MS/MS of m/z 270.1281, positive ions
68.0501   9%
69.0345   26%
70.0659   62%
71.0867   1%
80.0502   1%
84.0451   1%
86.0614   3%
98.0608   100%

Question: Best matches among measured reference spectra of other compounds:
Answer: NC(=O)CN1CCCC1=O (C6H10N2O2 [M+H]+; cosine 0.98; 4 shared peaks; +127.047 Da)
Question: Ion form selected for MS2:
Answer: [M+H]+
Question: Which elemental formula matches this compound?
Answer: C12H19N3O2S
Question: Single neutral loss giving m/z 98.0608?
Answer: C7H12N2OS
Question: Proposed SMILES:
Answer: CC(C)C(C)Sc1nnc(CN2CCCC2=O)o1
Question: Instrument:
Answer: Bruker timsTOF Pro 2
Question: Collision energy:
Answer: 60 eV
